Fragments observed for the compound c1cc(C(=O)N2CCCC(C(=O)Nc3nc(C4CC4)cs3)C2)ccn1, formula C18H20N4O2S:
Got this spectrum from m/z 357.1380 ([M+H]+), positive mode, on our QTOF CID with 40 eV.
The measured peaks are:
mass: 78.0344 82.0655 94.0655 97.0112 106.0295 113.0179 135.0564 141.0490 153.0487 189.1032 217.0975 246.0698
intensity: 12 3 2 2 100 5 3 63 5 34 10 2
CCS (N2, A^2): 184.7
